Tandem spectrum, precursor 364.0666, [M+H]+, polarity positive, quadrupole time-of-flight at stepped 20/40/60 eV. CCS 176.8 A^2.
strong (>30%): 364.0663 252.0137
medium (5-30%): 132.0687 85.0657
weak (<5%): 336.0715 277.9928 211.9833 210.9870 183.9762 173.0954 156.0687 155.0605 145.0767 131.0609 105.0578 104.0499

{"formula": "C16H18BrN3O2", "smiles": "Cc1cc(NC(=O)C2(C)CCCO2)n(-c2cccc(Br)c2)n1"}
